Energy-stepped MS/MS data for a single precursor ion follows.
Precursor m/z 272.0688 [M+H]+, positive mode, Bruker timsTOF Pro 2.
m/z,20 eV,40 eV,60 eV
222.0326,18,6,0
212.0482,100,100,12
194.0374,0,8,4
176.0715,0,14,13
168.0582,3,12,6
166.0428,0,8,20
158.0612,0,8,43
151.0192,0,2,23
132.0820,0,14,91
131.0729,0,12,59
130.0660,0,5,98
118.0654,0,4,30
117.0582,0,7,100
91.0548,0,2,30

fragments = 222.0326 C11H9ClNO2+; 212.0482 C10H11ClNO2+; 176.0715 C10H10NO2+; 168.0582 C9H11ClN+; 166.0428 C9H9ClN+; 158.0612 C10H8NO+
formula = C12H14ClNO4
smiles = COC(C)(C)C(=O)Nc1ccc(Cl)c(C(=O)O)c1
